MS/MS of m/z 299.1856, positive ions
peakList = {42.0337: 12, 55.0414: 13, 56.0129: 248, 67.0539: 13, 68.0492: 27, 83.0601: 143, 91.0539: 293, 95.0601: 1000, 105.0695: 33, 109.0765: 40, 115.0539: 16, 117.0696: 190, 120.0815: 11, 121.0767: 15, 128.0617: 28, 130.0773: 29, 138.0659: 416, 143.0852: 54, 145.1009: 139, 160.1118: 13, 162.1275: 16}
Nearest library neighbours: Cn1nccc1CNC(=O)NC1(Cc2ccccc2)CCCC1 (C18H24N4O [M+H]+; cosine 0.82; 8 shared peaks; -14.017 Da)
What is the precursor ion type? [M+H]+
Possible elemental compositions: C12H22F4N4 (+0.9 ppm), C10H19FN10 (+1.7 ppm), C17H22N4O (-3.5 ppm); 11 CHNOPSFCl formulas within 5 ppm
Formula: C17H22N4O
Which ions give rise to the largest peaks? 145.1009 C11H13+, 143.0852 C11H11+, 138.0659 C6H8N3O+, 117.0696 C9H9+, 95.0601 C5H7N2+, 91.0539 C7H7+, 83.0601 C4H7N2+, 56.0129 C2H2NO+
Please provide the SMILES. Cn1nccc1CNC(=O)N1CCC(Cc2ccccc2)C1
Any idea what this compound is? 3-benzyl-N-[(1-methyl-1H-pyrazol-5-yl)methyl]pyrrolidine-1-carboxamide
MS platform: Orbitrap ID-X
CE: NCE 60%
